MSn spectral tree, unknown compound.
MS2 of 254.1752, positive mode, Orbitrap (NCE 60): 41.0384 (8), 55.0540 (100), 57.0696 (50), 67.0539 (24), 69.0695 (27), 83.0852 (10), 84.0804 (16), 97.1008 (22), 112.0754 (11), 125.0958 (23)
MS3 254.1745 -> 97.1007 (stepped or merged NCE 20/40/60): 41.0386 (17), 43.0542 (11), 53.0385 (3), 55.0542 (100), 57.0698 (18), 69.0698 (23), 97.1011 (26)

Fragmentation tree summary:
C14H24NO3+ -(C7H11NO3)-> C7H13+
Adduct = [M+H]+
Formula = C14H23NO3
Smiles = CC1(C)C(C(=O)N2CCC(C(=O)O)CC2)C1(C)C
